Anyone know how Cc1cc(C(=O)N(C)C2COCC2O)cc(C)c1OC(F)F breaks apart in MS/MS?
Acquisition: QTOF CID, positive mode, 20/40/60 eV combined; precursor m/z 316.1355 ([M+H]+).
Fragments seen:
77.039 91
91.055 38 C7H7+
103.055 74
121.065 74 C8H9O+
123.061 140
149.060 488
199.057 857 C10H9F2O2+
298.126 37 C15H18F2NO3+
316.136 999 C15H20F2NO4+
